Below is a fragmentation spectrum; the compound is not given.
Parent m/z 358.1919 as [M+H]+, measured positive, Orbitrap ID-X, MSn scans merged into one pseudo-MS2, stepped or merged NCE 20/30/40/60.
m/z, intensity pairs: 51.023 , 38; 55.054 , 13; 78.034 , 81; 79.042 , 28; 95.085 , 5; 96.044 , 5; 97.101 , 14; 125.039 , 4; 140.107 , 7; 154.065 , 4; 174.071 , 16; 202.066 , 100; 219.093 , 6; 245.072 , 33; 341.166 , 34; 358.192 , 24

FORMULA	C20H24FN3O2
GROUPS	amide; primary amine; benzene ring; pyridine; aryl fluoride
SMILES	CC1(N)CCCCC1C(=O)NCc1ccc(Oc2cccnc2)c(F)c1
